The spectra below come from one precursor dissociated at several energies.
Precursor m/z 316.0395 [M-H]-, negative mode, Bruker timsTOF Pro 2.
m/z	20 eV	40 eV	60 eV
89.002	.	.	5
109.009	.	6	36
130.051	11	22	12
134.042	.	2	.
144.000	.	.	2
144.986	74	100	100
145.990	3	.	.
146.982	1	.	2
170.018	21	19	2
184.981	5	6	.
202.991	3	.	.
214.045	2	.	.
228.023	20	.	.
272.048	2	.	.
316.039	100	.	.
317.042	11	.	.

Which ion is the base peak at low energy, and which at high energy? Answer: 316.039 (C13H12ClFNO5-) and 144.986 (C6H3ClFO-), respectively.
Fragments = 228.023 C10H8ClFNO2-; 170.018 C8H6ClFN-; 144.986 C6H3ClFO-; 130.051 C5H8NO3-; 109.009 C6H2FO-
Formula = C13H13ClFNO5
Smiles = C(=O)(COc1ccc(F)c(Cl)c1)N1CCOC(C(=O)O)C1
Name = 4-[2-(3-chloro-4-fluorophenoxy)acetyl]morpholine-2-carboxylic acid
